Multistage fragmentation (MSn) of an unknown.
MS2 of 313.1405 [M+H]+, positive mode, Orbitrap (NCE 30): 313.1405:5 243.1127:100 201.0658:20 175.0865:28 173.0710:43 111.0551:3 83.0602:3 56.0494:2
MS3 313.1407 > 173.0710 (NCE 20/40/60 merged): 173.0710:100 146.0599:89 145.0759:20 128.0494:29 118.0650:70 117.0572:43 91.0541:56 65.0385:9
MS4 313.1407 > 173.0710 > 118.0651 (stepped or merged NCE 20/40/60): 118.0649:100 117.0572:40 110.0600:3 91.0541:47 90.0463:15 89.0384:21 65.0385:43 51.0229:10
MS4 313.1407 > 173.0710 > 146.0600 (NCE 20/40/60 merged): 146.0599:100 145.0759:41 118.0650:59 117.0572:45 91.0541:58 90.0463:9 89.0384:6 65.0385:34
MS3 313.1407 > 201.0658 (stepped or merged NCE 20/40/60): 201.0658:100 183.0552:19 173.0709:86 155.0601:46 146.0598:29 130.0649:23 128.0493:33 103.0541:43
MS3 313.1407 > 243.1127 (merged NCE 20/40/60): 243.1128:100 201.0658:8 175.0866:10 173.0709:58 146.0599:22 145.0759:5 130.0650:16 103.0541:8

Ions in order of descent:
C15H17N6O2+ -(C5H8N4O)-> C10H9N2O+ -(C2HNO)-> C8H8N+
C15H17N6O2+ -(C5H8N4O)-> C10H9N2O+ -(CHN)-> C9H8NO+
C15H17N6O2+ -(C4H8N4)-> C11H9N2O2+
C15H17N6O2+ -(CH2N4)-> C14H15N2O2+
From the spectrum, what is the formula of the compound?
C15H16N6O2
Translate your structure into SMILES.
Cc1cc(=O)[nH]c2cc(NC(=O)CCCn3cnnn3)ccc12
